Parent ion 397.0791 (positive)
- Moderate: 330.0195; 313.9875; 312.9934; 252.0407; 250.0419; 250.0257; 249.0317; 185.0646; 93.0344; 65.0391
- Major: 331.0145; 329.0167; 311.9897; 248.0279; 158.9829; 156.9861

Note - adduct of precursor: [M+H]+. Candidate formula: C18H18ClFN2O3S. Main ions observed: 329.0167 C13H11ClFN2O3S+; 311.9897 C13H8ClFNO3S+; 248.0279 C13H8ClFNO+; 65.0391 C5H5+. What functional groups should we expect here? amide, sulfonamide, benzene ring, aryl fluoride, aryl chloride. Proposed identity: 4-chloro-N-[4-(cyclopentylsulfamoyl)phenyl]-2-fluorobenzamide. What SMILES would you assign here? O=C(Nc1ccc(S(=O)(=O)NC2CCCC2)cc1)c1ccc(Cl)cc1F. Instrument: Bruker timsTOF Pro 2. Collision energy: 20/40/60 eV combined. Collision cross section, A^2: 197.9.
